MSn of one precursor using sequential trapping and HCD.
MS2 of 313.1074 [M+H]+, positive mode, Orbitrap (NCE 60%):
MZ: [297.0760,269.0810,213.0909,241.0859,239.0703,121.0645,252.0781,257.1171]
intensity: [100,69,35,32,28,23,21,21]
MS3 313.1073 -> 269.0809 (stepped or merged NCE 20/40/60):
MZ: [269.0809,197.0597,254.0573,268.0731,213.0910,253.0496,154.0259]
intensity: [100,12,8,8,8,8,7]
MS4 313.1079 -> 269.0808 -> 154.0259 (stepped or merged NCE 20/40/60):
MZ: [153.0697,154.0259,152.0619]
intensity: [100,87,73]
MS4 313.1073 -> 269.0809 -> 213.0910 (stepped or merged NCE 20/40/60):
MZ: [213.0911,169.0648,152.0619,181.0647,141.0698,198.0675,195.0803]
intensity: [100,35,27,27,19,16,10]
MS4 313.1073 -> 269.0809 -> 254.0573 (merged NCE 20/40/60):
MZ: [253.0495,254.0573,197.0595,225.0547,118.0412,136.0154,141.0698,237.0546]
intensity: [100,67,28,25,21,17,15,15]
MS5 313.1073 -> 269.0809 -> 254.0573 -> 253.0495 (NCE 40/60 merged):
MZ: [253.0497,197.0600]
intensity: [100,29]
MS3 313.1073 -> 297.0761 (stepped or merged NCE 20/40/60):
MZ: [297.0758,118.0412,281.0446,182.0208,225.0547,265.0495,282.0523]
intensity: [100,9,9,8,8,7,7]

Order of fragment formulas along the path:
C18H17O5+ -(C2H4O)-> C16H13O4+ -(C2O2)-> C14H13O2+
C18H17O5+ -(C2H4O)-> C16H13O4+ -(CH3)-> C15H10O4+ -(H)-> C15H9O4+
C18H17O5+ -(CH4)-> C17H13O5+
Empirical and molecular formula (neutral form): C18H16O5. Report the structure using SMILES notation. COc1ccc(-c2coc3cc(OC)c(OC)cc3c2=O)cc1. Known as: 4',6,7-Trimethoxyisoflavone.
